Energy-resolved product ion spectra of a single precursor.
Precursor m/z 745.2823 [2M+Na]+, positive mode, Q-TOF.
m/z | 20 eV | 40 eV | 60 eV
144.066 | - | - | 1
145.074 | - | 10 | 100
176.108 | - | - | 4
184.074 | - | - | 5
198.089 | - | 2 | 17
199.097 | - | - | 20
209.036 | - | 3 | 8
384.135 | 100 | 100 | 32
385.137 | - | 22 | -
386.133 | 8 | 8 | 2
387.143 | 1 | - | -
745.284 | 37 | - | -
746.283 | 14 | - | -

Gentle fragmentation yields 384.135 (C18H23N3NaO3S+) as the main ion, while stronger fragmentation makes 145.074 (C7H10N2Na+) the main ion.
Formula	C18H23N3O3S
Smiles	COc1ccc(C)c2c1N(S(=O)(=O)c1cn3c(n1)CCCC3)CCC2
